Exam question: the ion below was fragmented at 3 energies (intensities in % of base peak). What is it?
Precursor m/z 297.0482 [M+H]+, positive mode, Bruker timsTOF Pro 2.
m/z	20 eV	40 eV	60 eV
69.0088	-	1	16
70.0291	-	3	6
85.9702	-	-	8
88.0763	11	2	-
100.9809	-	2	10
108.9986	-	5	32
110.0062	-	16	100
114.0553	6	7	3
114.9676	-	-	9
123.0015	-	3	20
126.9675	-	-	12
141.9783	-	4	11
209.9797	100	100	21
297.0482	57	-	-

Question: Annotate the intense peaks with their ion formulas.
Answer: 209.9797 C7H4N3OS2+; 88.0763 C4H10NO+; 69.0088 C2HN2O+
Question: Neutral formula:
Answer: C11H12N4O2S2
Question: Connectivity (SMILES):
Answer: O=C(Nc1nnc(-c2ccsc2)s1)N1CCOCC1
